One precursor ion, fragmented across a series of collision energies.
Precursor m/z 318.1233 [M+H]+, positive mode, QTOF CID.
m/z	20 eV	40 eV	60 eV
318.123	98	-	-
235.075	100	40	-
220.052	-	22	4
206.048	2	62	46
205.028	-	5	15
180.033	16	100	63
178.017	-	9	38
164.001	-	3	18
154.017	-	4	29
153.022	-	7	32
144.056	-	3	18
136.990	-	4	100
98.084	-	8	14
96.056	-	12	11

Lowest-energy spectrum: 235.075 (C11H12ClN4+) on top. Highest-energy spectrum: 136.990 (C6H2ClN2+) on top.
{"fragments": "235.075 C11H12ClN4+, 220.052 C10H9ClN4+, 206.048 C10H9ClN3+, 205.028 C9H6ClN4+, 180.033 C8H7ClN3+, 178.017 C8H5ClN3+, 164.001 C7H3ClN3+, 154.017 C6H5ClN3+", "formula": "C14H16ClN7", "smiles": "Cc1nc(CN2CCN(c3ncc(C#N)cc3Cl)CC2)n[nH]1", "name": "5-chloro-6-{4-[(5-methyl-1H-1,2,4-triazol-3-yl)methyl]piperazin-1-yl}pyridine-3-carbonitrile"}
